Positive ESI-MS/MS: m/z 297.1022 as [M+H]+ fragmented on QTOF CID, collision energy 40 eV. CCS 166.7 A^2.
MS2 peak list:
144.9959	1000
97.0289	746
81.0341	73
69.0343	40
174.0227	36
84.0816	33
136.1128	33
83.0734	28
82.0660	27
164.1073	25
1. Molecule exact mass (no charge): 296.0943
2. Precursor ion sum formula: C12H17N4O3S+
3. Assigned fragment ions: 174.0227 C6H8NO3S+, 144.9959 C5H5O3S+, 84.0816 C5H10N+, 81.0341 C5H5O+, 69.0343 C4H5O+
4. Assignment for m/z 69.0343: C4H5O+
5. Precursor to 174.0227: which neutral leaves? C6H9N3
6. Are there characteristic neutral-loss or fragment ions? 84.0816 = tetrahydropyridinium (piperidine type)
7. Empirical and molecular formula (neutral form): C12H16N4O3S
8. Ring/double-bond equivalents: 7
9. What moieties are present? sulfonamide, piperidine, furan
10. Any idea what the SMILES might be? Cc1ccc(S(=O)(=O)N2CCCC(n3ccnn3)C2)o1
11. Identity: 1-[(5-methylfuran-2-yl)sulfonyl]-3-(1H-1,2,3-triazol-1-yl)piperidine
